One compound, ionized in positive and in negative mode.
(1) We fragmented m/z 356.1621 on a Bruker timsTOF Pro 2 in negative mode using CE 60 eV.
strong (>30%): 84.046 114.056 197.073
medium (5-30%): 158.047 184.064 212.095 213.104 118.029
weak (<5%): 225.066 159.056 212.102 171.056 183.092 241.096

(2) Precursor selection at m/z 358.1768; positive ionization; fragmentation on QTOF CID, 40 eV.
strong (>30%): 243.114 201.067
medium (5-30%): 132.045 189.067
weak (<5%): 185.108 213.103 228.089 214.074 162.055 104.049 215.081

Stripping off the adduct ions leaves 357.1694 from 356.1621 as [M-H]-; 357.1695 from 358.1768 as [M+H]+.
- Molecular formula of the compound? C19H23N3O4
- Identify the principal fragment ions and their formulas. from the [M-H]- precursor, 213.104 C13H13N2O-, 197.073 C12H9N2O-, 184.064 C11H8N2O-, 114.056 C5H8NO2-, 84.046 C4H6NO-
- Write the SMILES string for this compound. CCCC(NC(=O)C1CCOC1)c1nc(-c2ccc3c(c2)OCO3)c[nH]1
